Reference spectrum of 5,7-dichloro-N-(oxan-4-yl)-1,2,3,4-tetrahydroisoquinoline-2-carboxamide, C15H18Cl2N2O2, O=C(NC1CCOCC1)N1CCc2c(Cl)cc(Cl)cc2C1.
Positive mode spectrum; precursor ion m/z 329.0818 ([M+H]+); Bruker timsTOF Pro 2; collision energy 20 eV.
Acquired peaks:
mz,Abundance,ion
227.9980,100.0,C10H8Cl2NO+
329.0822,53.3,C15H19Cl2N2O2+
245.0245,20.9,C10H11Cl2N2O+
202.0188,10.7,C9H10Cl2N+
184.9922,6.4,C9H7Cl2+
